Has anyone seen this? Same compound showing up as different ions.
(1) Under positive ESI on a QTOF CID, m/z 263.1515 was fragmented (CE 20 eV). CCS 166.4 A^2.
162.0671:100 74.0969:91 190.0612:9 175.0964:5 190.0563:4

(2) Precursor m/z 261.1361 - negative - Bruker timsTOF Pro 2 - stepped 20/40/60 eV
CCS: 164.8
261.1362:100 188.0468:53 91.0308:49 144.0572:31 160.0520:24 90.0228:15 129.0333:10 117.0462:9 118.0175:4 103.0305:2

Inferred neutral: 262.1442 from 263.1515 as [M+H]+, 262.1434 from 261.1361 as [M-H]-
- Write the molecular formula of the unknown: C13H18N4O2
- For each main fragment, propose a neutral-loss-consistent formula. from the [M+H]+ precursor, 190.0612 C9H8N3O2+; 175.0964 C9H11N4+; 162.0671 C8H8N3O+; 74.0969 C4H12N+
- Which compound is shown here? 2-[(4-cyano-1H-pyrrol-2-yl)formamido]-N,N-diethylpropanamide
- Any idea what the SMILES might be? CCN(CC)C(=O)C(C)NC(=O)c1cc(C#N)c[nH]1
